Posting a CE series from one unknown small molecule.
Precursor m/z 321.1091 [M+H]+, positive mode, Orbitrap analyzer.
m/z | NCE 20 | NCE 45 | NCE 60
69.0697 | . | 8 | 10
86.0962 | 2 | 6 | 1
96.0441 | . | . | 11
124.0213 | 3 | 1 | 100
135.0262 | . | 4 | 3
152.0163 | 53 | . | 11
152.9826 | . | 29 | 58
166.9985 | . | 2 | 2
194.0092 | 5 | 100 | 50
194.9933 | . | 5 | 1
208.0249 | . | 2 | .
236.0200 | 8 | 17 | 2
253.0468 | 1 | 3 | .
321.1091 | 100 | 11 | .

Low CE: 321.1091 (C16H21N2OS2+) most intense. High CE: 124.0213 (C6H6NS+) most intense.
1. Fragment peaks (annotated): 236.0200 C11H10NOS2+; 194.0092 C9H8NS2+; 152.0163 C7H6NOS+; 124.0213 C6H6NS+; 96.0441 C5H6NO+
2. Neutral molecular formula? C16H20N2OS2
3. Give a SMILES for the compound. Cc1nc(-c2cccs2)c(CCC(=O)NC2CCCC2)s1
